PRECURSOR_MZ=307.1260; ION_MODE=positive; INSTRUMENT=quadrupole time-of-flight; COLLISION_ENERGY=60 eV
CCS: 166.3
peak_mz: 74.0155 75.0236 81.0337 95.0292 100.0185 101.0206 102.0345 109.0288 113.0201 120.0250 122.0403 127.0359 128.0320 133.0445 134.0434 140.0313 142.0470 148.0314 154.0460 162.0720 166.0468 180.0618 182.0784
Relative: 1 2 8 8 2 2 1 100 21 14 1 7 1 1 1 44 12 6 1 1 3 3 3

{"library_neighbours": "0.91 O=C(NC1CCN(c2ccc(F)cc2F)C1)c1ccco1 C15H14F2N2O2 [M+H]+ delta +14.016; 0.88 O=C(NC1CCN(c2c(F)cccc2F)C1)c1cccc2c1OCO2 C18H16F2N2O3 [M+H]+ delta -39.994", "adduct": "[M+H]+", "neutral_mass": "306.1180", "candidate_formulas": "C17H20FO2P (+0.7 ppm), C10H22Cl2F2N4 (-0.8 ppm), C16H16F2N2O2 (+2.4 ppm), C11H22F3O4P (-6.7 ppm); 39 CHNOPSFCl formulas within 10 ppm", "formula": "C16H16F2N2O2", "precursor_ion": "C16H17F2N2O2+", "fragments": "140.0313 C7H4F2N+, 113.0201 C6H3F2+, 109.0288 C6H5O2+", "smiles": "Cc1ccoc1C(=O)NC1CCN(c2ccc(F)cc2F)C1"}
